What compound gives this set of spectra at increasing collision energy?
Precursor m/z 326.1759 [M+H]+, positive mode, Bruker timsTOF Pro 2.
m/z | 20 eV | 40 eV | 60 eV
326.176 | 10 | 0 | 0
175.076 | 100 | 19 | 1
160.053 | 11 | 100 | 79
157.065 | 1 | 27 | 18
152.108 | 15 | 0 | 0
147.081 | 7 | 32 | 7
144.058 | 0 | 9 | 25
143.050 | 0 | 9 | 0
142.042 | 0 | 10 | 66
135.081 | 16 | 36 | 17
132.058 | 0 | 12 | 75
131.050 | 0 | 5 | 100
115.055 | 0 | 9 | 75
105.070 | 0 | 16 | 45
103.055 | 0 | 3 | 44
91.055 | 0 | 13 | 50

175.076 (C11H11O2+) rules the low-energy spectrum, and 131.050 (C9H7O+) rules the high-energy one.
Fragment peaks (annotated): 175.076 C11H11O2+; 160.053 C10H8O2+; 157.065 C11H9O+; 152.108 C9H14NO+; 147.081 C10H11O+; 144.058 C10H8O+; 142.042 C10H6O+; 135.081 C9H11O+. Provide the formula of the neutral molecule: C20H23NO3. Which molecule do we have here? 2-(4-methoxyphenyl)-N-[2-(2-methoxyphenyl)ethyl]cyclopropane-1-carboxamide. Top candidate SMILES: COc1ccc(C2CC2C(=O)NCCc2ccccc2OC)cc1.
